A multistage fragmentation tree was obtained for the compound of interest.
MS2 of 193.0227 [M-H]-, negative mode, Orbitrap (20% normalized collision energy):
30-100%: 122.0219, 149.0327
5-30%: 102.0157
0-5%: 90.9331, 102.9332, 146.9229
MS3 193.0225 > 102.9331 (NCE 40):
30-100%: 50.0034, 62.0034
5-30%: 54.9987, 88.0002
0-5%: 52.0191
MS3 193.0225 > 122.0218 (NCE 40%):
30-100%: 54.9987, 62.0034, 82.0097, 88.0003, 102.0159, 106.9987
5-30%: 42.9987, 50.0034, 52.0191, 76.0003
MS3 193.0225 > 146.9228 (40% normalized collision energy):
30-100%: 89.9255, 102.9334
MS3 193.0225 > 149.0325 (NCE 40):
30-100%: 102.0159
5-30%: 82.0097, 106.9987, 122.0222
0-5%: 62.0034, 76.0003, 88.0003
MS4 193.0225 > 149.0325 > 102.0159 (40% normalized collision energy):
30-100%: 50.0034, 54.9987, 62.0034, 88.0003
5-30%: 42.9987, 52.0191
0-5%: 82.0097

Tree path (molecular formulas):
C6H4F3N2O2- -(CO2)-> C5H4F3N2- -(CH2FN)-> C4H2F2N-
Elemental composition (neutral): C6H5F3N2O2. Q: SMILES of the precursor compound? Cn1ncc(C(F)(F)F)c1C(=O)O.
